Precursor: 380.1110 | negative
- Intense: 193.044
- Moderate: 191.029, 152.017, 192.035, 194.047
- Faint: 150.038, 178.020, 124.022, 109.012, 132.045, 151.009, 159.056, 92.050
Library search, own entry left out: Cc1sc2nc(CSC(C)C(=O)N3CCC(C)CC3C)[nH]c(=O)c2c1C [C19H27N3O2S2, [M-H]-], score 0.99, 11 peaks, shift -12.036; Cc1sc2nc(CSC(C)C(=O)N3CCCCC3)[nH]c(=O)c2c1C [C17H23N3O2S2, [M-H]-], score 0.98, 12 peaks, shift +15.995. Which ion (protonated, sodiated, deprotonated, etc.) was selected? [M-H]-. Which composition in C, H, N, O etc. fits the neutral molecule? C17H23N3O3S2. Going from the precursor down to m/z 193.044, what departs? C8H13NO2S. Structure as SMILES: Cc1sc2nc(CSCC(=O)N3CC(C)OC(C)C3)[nH]c(=O)c2c1C. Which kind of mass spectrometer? Bruker timsTOF Pro 2. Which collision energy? 60 eV. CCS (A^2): 189.6.
